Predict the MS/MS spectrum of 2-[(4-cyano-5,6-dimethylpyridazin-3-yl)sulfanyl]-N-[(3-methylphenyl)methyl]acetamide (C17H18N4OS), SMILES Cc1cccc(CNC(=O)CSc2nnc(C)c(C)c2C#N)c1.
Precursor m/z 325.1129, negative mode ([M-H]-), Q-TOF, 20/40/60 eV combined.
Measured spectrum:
m/z | Intensität (%) | Zuordnung
81.975 | 2.9 | C3NS-
89.014 | 2.2 | 
117.046 | 2.2 | C7H5N2-
132.057 | 19.5 | C7H6N3-
134.007 | 10.4 | C7H4NS-
135.002 | 6.0 | C6H3N2S-
146.060 | 6.0 | C9H8NO-
148.051 | 2.7 | 
163.020 | 3.9 | 
164.029 | 27.7 | C7H6N3S-
178.044 | 21.1 | C8H8N3S-
204.023 | 5.9 | C9H6N3OS-
251.131 | 100.0 | 
325.114 | 26.0 | C17H17N4OS-
